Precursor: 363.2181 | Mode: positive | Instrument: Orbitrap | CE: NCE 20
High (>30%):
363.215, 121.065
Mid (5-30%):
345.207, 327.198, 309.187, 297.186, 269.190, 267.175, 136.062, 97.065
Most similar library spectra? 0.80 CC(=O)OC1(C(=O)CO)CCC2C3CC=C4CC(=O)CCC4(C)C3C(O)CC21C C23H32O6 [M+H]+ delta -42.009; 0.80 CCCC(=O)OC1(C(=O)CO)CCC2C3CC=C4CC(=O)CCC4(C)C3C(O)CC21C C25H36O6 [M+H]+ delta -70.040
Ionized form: [M+H]+
Formula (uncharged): C21H30O5
Annotated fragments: 327.198 C21H27O3+, 309.187 C21H25O2+, 121.065 C8H9O+
NPClassifier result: Terpenoids > Steroids > Pregnane steroids
Structure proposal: C1CC2(C)C(=CC1=O)CCC1C2C(O)CC2(C)C1CCC2(O)C(=O)CO
What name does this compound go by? hydrocortisone
The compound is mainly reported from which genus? Homo
